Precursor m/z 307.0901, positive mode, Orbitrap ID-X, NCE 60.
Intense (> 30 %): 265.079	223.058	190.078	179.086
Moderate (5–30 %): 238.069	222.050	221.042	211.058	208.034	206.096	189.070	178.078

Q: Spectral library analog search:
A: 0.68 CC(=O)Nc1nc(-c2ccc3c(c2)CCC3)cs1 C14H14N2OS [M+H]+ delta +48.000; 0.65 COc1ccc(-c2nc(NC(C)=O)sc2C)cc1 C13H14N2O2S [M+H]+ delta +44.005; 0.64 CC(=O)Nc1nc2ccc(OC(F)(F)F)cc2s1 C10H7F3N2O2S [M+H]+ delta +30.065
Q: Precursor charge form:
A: [M+H]+
Q: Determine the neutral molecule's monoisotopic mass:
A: 306.0827
Q: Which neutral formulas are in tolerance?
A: C18H14N2OS (+0.5 ppm), C8H12F2N8OS (+1.8 ppm), C14H17ClF2O3 (-2.0 ppm), C15H12F2N2O3 (+4.0 ppm); 29 CHNOPSFCl formulas within 5 ppm
Q: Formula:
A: C18H14N2OS
Q: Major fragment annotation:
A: 265.079 C16H13N2S+
Q: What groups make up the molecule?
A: amide, benzene ring, thiazole
Q: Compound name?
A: N-[4-(9H-fluoren-2-yl)-1,3-thiazol-2-yl]acetamide
Q: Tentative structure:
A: CC(=O)Nc1nc(-c2ccc3c(c2)Cc2ccccc2-3)cs1
